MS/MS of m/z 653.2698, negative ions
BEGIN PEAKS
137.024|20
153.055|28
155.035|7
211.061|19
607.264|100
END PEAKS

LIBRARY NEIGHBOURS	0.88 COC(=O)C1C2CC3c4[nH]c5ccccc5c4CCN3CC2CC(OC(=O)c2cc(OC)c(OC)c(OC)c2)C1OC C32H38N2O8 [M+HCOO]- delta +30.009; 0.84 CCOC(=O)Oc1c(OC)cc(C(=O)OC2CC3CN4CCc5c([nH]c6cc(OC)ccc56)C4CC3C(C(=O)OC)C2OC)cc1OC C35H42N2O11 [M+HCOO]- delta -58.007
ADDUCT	[M+HCOO]-
NEUTRAL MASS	608.2734
FORMULA	C33H40N2O9
PRECURSOR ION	C34H41N2O11-
FRAGMENTS	607.264 C33H39N2O9-, 211.061 C10H11O5-, 153.055 C8H9O3-
CLASS	Yohimbine alkaloids
NAME	reserpine
SMILES	COC(=O)C1C2CC3c4[nH]c5cc(OC)ccc5c4CCN3CC2CC(OC(=O)c2cc(OC)c(OC)c(OC)c2)C1OC
MAIN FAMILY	Apocynaceae
INSTRUMENT	Orbitrap ID-X, MSn scans merged into one pseudo-MS2
COLLISION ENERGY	NCE 15/20/40/60 merged
